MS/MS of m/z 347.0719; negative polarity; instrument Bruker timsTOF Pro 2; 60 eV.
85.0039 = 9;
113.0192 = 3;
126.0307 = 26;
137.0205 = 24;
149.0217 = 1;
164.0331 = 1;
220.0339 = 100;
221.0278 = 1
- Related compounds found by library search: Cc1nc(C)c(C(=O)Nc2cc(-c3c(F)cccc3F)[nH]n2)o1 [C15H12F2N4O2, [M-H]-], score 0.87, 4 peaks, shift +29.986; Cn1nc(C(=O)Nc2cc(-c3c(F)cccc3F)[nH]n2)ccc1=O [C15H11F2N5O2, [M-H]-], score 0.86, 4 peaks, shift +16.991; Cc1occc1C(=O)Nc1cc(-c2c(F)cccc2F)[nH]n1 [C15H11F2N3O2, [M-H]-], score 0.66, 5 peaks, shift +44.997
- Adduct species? [M-H]-
- Formula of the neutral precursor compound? C14H10F2N6O3
- Which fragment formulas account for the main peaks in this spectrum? 220.0339 C10H4F2N3O-; 126.0307 C4H4N3O2-; 113.0192 C6H3F2-
- Detected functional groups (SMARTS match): amide; nitro; benzene ring; pyrazole; aryl fluoride
- Which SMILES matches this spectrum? Cc1[nH]nc(C(=O)Nc2cc(-c3cccc(F)c3F)n[nH]2)c1[N+](=O)[O-]
